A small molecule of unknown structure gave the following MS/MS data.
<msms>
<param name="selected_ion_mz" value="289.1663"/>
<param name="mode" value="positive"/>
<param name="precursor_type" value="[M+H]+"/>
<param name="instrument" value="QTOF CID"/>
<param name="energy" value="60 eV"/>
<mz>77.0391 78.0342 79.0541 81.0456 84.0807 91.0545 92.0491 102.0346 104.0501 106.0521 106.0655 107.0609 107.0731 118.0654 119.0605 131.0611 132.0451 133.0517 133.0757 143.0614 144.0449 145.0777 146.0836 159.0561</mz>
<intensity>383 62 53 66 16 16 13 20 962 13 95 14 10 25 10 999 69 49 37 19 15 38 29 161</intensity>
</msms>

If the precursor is [M+H]+, then M = 289.1663 - 1.0073 = 288.1590 Da.
Neutral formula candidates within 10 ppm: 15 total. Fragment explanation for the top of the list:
C8H20N10S -1.0 ppm, 56%
C15H20N4O2 +1.4 ppm, 100%
C10H21ClN8 +4.3 ppm, 32%
C8H17FN10O +6.7 ppm, 64%
C13H19F3N4 +9.9 ppm, 57%
Result: C15H20N4O2 explains the most MS/MS signal at +1.4 ppm, RDBE 8.
Assigned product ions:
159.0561 C9H7N2O+, loss of C6H14N2O
133.0757 C8H9N2+, loss of C7H12N2O2
131.0611 C8H7N2+, loss of C7H14N2O2
78.0342 C5H4N+, loss of C10H17N3O2
Pieces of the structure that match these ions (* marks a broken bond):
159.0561 *C(=O)c1ccc2cncn2c1C
133.0757 *c1ccc2cncn2c1C
131.0611 *c1ccc2cncn2c1C
Answer: C15H20N4O2, Cc1c(C(=O)N(CC(N)=O)CC(C)C)ccc2cncn12
